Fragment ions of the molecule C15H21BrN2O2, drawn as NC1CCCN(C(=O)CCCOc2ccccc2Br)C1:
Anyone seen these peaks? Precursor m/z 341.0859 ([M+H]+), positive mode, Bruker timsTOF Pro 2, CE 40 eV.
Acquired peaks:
69.034 → 6 (C4H5O+),
84.081 → 100 (C5H10N+),
86.061 → 6 (C4H8NO+),
96.081 → 3 (C6H10N+),
98.060 → 4 (C5H8NO+),
124.112 → 5 (C8H14N+),
152.108 → 10 (C9H14NO+),
169.134 → 37 (C9H17N2O+)
CCS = 163.7
